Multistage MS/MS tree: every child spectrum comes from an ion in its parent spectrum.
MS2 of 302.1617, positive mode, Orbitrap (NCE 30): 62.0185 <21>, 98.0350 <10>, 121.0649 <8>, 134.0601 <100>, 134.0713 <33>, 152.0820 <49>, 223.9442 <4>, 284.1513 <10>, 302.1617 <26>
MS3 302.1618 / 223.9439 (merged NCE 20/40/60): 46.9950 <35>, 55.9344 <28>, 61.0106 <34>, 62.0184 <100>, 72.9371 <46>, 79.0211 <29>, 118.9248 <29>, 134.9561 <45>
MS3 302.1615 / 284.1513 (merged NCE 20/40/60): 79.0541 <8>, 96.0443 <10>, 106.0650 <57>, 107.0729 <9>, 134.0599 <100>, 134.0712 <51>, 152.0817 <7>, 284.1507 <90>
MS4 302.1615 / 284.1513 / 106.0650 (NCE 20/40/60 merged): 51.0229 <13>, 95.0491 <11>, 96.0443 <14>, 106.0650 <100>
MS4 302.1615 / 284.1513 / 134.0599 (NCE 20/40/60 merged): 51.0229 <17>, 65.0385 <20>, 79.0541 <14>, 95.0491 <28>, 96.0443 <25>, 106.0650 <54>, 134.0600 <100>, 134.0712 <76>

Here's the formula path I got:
C15H20N5O2+, minus H2O gives C15H18N5O+, minus C8H10N4O gives C7H8N+
C15H20N5O2+, minus H2O gives C15H18N5O+, minus C7H10N4 gives C8H8NO+
{"adduct": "[M+H]+", "formula": "C15H19N5O2", "smiles": "CCc1cnccc1C(=O)NCC1CCC(c2ncn[nH]2)O1"}
